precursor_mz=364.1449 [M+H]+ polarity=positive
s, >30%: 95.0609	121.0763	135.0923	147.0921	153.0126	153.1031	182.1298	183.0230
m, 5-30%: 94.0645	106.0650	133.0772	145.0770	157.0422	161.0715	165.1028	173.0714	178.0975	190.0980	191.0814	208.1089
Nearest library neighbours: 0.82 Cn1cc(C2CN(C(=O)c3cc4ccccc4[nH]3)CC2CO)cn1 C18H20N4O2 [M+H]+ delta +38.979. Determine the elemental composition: C16H21N5O3S. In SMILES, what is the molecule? C1OCCc2nc(NC(=O)N3CC(CO)C(c4cnn(C)c4)C3)sc21. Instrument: Bruker timsTOF Pro 2. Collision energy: 40 eV. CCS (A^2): 194.8.
